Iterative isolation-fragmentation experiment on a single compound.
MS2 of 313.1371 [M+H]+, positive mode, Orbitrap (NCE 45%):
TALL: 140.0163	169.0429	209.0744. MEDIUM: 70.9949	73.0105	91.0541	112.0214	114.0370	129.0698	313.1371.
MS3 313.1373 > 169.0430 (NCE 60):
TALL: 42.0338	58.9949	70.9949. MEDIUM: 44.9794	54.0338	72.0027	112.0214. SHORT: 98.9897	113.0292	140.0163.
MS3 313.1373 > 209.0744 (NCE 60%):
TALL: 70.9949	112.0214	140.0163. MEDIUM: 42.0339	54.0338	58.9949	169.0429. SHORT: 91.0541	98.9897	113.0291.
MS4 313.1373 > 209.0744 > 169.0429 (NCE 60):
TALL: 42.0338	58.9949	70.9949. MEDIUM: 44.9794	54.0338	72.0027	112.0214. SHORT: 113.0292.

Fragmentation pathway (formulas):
C18H21N2OS+ -(C11H12)-> C7H9N2OS+
C18H21N2OS+ -(C8H8)-> C10H13N2OS+ -(C3H4)-> C7H9N2OS+
Formula: C18H20N2OS
Name: 2-(2,4-dimethyl-1,3-thiazole-5-carbonyl)-6-phenyl-2-azaspiro[3.3]heptane
Smiles: Cc1nc(C)c(C(=O)N2CC3(CC(c4ccccc4)C3)C2)s1
